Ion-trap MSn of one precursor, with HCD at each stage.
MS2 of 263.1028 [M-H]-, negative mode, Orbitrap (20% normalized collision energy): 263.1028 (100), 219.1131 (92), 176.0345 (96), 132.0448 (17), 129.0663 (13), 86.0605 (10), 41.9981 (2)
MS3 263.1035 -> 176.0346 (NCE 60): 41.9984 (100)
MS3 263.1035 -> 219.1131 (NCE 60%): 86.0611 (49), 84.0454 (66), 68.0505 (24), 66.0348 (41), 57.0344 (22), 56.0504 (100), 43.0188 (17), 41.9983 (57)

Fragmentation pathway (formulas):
C13H15N2O4- -(C4H9NO)-> C9H6NO3-
C13H15N2O4- -(CO2)-> C12H15N2O2-
1. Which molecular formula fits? C13H16N2O4
2. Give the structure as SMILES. O=C(O)c1cccc(CNC(=O)N2CCOCC2)c1
